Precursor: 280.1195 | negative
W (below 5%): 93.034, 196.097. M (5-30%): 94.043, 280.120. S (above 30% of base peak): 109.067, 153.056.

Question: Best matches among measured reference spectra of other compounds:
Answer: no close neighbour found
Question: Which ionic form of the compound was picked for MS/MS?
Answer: [M-H]-
Question: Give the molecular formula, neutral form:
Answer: C14H19NO5
Question: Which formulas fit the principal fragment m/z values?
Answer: 196.097 C10H14NO3-, 109.067 C7H9O-, 94.043 C6H6O-
Question: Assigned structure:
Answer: CC(C)c1occc1C(=O)N1CCOC(CC(=O)O)C1
Question: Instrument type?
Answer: Bruker timsTOF Pro 2
Question: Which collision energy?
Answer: 20/40/60 eV combined
Question: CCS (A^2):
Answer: 170.9
